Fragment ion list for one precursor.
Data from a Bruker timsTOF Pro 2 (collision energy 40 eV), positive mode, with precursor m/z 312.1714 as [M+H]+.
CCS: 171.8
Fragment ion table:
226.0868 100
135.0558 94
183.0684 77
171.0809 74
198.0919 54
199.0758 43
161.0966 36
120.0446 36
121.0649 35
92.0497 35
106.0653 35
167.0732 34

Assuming [M+H]+, what neutral mass results? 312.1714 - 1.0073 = 311.1641 Da.
24 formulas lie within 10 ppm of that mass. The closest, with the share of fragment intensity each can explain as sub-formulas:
C12H27Cl2N5 -0.7 ppm, 53%
C18H21N3O2 +2.4 ppm, 100%
C10H25N5O4S +4.5 ppm, 59%
C13H22ClN7 +5.1 ppm, 95%
C11H18FN9O +7.4 ppm, 100%
Tied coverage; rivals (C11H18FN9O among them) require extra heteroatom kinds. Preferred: C18H21N3O2, +2.4 ppm, RDBE 10.
Breaking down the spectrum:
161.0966 C11H13O+, loss of C7H9N3O
135.0558 C7H7N2O+, loss of C11H15NO
121.0649 C8H9O+, loss of C10H13N3O
120.0446 C7H6NO+, loss of C11H16N2O
106.0653 C7H8N+, loss of C11H14N2O2
92.0497 C6H6N+, loss of C12H16N2O2
These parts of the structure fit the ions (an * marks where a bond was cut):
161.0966 *CCCC(*)c1ccc(OC)cc1
135.0558 *C(=O)c1ccnc(CN)c1
121.0649 *C(*)c1ccc(OC)cc1
120.0446 *Cc1cc(C(*)=O)ccn1
Final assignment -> 1-{4-[2-(4-methoxyphenyl)pyrrolidine-1-carbonyl]pyridin-2-yl}methanamine, C18H21N3O2, COc1ccc(C2CCCN2C(=O)c2ccnc(CN)c2)cc1
